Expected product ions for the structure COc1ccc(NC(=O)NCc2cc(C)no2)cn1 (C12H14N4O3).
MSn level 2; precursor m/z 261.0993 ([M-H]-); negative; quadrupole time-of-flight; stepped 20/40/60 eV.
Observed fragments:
96.010	10
108.034	100	C5H4N2O-
123.056	20	C6H7N2O-
